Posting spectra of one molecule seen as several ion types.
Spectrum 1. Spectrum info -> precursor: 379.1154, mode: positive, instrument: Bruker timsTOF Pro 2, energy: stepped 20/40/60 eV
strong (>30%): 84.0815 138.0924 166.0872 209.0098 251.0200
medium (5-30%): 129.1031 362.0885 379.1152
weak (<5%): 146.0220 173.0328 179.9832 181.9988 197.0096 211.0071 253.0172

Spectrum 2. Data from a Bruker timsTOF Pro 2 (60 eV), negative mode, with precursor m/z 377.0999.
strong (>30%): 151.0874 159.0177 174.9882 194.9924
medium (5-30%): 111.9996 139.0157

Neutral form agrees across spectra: 378.1081 from 379.1154 as [M+H]+, 378.1072 from 377.0999 as [M-H]-.
Formula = C15H18ClF3N4O2
Fragments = from the [M+H]+ precursor, 362.0885 C15H16ClF3N3O2+, 251.0200 C9H7ClF3N2O+, 166.0872 C9H12NO2+, 129.1031 C6H13N2O+, 84.0815 C5H10N+
Smiles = NC(=O)C1CCCCN1C(=O)CCNc1ncc(C(F)(F)F)cc1Cl
